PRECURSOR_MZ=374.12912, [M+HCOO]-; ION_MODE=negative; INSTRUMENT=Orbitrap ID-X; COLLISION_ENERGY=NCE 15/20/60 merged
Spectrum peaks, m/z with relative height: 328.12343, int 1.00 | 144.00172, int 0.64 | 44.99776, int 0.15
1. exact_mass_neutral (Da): 329.1306
2. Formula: C15H21ClFN3O2
3. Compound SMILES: COCCN1CCC(CNC(=O)Nc2ccc(F)c(Cl)c2)C1
